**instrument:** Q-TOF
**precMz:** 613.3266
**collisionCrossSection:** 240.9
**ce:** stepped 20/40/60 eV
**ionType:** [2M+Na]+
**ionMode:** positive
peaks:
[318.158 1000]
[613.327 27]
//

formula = C18H21N3O
fragments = 318.158 C18H21N3NaO+
